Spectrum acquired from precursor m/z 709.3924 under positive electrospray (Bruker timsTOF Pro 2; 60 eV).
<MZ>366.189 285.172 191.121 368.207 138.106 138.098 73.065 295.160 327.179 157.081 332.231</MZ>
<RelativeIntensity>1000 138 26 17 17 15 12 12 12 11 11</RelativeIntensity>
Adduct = [2M+Na]+
Formula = C18H25N5O2
Rdbe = 9
Smiles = Cc1cccc(N(CCC(N)=O)CC(=O)Nc2c(C)nn(C)c2C)c1
